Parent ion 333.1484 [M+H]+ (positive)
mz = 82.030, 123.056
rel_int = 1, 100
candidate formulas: C22H20O3 (-0.4 ppm), C14H24N2O5S (+1.6 ppm), C17H21ClN4O (+2.2 ppm), C14H25ClN4OS (-7.9 ppm), C11H20N6O6 (-10.0 ppm); 58 CHNOPSFCl formulas within 10 ppm
formula: C17H21ClN4O
fragments: 123.056 C6H7N2O+
smiles: Cc1c(C(=O)NCC2CCN(c3ccc(Cl)cc3)C2)cnn1C
instrument: Bruker timsTOF Pro 2
collision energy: 60 eV
ccs: 180.6
